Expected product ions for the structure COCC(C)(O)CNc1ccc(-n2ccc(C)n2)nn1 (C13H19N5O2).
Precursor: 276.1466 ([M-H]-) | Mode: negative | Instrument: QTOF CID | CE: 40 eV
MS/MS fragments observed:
81.046 100
120.059 4
130.054 2
132.058 3
133.074 3
145.051 3
173.070 8
174.079 2
188.093 5
